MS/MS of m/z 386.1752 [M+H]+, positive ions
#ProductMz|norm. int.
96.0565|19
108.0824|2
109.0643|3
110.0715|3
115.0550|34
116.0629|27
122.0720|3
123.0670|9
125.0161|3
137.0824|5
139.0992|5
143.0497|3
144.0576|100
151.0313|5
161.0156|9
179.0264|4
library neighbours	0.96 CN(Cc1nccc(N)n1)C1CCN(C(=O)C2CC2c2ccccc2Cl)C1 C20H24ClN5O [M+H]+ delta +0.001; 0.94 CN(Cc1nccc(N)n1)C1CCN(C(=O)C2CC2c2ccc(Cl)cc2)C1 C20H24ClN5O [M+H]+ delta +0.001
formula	C20H24ClN5O
smiles	CN(Cc1nccc(N)n1)C1CCN(C(=O)C2CC2c2cccc(Cl)c2)C1
instrument	Bruker timsTOF Pro 2
collision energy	60 eV
ccs	198.0
